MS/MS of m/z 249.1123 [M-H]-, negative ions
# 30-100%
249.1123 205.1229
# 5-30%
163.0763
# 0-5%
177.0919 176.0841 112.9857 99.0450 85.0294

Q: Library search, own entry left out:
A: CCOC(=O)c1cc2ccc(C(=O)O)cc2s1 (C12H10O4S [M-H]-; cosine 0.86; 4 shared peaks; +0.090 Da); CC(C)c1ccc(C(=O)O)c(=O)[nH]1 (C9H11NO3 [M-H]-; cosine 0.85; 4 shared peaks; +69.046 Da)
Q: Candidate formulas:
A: C9H19ClN4O2 (-0.3 ppm), C8H19N4O3P (+0.4 ppm), C15H19FS (+1.7 ppm), C12H20F2OS (-2.9 ppm), C14H18O4 (-3.7 ppm); 6 CHNOPSFCl formulas within 5 ppm
Q: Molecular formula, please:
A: C14H18O4
Q: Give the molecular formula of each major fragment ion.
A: 205.1229 C13H17O2-; 163.0763 C10H11O2-
Q: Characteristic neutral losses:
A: CO2 (carbon dioxide) to 205.1229
Q: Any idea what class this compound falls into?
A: Benzopyrans / 1-benzopyrans
Q: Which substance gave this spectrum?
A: Trolox
Q: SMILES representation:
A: Cc1c(C)c2c(c(C)c1O)CCC(C)(C(=O)O)O2
Q: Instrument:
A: Orbitrap ID-X
Q: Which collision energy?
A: NCE 20
